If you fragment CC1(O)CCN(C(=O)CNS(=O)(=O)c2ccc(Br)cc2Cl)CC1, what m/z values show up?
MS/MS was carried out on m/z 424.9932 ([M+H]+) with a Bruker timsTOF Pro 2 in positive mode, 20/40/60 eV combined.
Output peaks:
{408.9822, 100} {283.8980, 82} {252.8727, 68} {81.0698, 57} {406.9800, 46} {281.8985, 40} {188.9111, 35} {204.9055, 30} {79.0551, 29} {340.9214, 28} {98.0980, 22} {254.8636, 17}
